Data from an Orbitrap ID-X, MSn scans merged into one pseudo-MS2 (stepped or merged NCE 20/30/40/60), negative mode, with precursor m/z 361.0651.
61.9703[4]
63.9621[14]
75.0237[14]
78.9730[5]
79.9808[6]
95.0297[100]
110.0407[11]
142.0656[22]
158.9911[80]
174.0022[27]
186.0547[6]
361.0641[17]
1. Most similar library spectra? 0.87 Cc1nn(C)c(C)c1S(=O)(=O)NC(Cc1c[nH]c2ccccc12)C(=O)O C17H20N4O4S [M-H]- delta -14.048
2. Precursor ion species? [M-H]-
3. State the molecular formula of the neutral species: C17H15FN2O4S
4. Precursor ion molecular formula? C17H14FN2O4S-
5. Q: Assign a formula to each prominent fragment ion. 186.0547 C11H8NO2-; 142.0656 C10H8N-; 95.0297 C6H4F-; 79.9808 H2NO2S-; 78.9730 HNO2S-; 75.0237 C6H3-; 63.9621 O2S-; 61.9703 NOS-
6. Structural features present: carboxylic acid, sulfonamide, benzene ring, indole, aryl fluoride
7. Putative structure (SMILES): O=C(O)C(Cc1c[nH]c2ccccc12)NS(=O)(=O)c1ccc(F)cc1
